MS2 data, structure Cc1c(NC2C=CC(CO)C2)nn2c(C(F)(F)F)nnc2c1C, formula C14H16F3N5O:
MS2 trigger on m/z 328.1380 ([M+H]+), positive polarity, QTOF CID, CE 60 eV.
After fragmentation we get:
{77.0396, 40}
{79.0552, 27}
{80.0514, 14}
{81.0455, 10}
{82.0662, 28}
{107.0613, 33}
{129.0520, 17}
{134.0718, 12}
{137.0519, 10}
{144.0382, 9}
{148.0750, 8}
{188.0437, 23}
{202.0598, 33}
{203.0669, 29}
{212.0751, 100}
{232.0811, 77}
